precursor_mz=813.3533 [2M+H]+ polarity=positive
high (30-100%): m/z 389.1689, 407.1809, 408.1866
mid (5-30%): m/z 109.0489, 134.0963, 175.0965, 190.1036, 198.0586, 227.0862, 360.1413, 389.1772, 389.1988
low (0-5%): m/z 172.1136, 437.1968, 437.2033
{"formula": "C21H27FN2O3S", "groups": "alcohol, aniline nitrogen, sulfonamide, benzene ring, piperidine, aryl fluoride", "name": "1-[3-(dimethylamino)-4-methylbenzenesulfonyl]-4-[(2-fluorophenyl)methyl]piperidin-4-ol", "smiles": "Cc1ccc(S(=O)(=O)N2CCC(O)(Cc3ccccc3F)CC2)cc1N(C)C", "instrument": "Bruker timsTOF Pro 2", "collision_energy": "60 eV", "ccs": "277.5"}
